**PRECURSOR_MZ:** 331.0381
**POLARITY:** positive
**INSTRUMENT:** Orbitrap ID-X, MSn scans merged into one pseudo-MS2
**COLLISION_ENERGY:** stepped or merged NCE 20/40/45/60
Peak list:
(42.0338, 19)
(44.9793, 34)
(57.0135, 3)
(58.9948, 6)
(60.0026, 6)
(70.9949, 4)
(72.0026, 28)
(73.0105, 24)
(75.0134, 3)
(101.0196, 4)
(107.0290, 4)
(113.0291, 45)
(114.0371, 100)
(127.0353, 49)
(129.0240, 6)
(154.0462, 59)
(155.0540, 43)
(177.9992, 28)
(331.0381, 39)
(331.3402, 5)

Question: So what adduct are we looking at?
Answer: [M+H]+
Question: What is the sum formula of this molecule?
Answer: C13H12F2N2O2S2
Question: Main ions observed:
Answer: 177.9992 C5H8NO2S2+, 154.0462 C8H6F2N+, 127.0353 C7H5F2+, 114.0371 C5H8NS+, 113.0291 C5H7NS+
Question: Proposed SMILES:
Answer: Cc1nc(C)c(S(=O)(=O)N2CCc3c(F)cc(F)cc32)s1
